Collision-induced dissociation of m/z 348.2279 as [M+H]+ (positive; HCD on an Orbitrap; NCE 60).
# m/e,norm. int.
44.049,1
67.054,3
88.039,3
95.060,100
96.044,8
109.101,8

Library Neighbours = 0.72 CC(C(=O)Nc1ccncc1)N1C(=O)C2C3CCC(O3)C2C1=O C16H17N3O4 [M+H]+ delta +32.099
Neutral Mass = 347.2209
Formula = C19H29N3O3
Fragments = 109.101 C8H13+; 96.044 C5H6NO+; 95.060 C5H7N2+; 88.039 C3H6NO2+; 67.054 C5H7+
Smiles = CC(NC(=O)OC(C)(C)C)C1CCC(C(=O)Nc2ccncc2)CC1
